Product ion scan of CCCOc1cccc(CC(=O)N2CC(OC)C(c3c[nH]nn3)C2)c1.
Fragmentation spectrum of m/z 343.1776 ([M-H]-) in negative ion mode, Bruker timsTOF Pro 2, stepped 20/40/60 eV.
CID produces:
107.0491=0.03
108.0568=0.05
135.0676=0.09
167.0941=1.00
343.1773=0.18
CCS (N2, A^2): 192.5
